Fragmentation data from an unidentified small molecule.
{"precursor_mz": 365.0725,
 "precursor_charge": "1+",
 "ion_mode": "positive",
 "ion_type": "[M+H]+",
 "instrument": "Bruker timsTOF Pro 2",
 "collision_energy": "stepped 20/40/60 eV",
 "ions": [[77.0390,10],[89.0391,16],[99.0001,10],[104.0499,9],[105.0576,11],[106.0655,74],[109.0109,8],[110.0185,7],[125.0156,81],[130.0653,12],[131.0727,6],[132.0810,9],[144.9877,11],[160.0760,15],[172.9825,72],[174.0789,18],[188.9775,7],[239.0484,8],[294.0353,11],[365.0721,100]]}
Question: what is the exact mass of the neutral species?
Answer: 364.0648
Question: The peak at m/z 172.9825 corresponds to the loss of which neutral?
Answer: C10H12N2O2
Question: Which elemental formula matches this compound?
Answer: C17H17ClN2O3S
Question: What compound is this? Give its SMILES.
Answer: N(C1CCN(c2ccccc2)C1=O)S(=O)(=O)c1cccc(C)c1Cl
Question: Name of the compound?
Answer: 2-chloro-3-methyl-N-(2-oxo-1-phenylpyrrolidin-3-yl)benzene-1-sulfonamide
